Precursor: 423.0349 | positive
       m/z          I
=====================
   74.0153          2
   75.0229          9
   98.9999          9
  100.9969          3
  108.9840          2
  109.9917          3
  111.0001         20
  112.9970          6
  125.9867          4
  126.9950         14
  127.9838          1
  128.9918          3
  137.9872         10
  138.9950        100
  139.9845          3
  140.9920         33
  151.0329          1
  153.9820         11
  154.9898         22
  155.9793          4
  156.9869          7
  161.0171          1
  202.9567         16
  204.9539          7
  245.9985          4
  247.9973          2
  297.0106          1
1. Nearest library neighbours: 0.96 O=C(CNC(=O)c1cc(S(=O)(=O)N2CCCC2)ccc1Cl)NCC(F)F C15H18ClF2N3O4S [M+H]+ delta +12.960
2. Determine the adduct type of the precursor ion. [M+H]+
3. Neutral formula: C17H15ClN4O3S2
4. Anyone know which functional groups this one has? amide; sulfonamide; benzene ring; pyridine; thiazole; aryl chloride
5. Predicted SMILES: CN(C)S(=O)(=O)c1ccc(Cl)c(C(=O)Nc2nc(-c3ccccn3)cs2)c1
6. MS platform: Bruker timsTOF Pro 2
7. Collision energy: 60 eV
8. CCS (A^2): 189.4
